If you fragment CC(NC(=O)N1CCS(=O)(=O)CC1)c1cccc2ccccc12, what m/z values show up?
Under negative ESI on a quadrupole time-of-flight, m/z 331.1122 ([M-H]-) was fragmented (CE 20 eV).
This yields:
{134.0284; 100 C4H8NO2S- | 196.0767; 10 C13H10NO- | 213.1021; 7 C13H13N2O- | 239.1182; 12 C15H15N2O- | 331.1113; 4 C17H19N2O3S-}
Ion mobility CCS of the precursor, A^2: 179.0
